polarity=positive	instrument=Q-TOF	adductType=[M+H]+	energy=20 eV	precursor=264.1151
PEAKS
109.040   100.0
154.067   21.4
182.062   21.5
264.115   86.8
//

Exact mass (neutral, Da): 263.1070
What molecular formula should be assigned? C13H14FN3O2
Annotated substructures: amide; methoxy; benzene ring; pyrazole; aryl fluoride
Which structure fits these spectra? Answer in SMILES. COc1ccc(N(C)C(=O)c2cnn(C)c2)cc1F
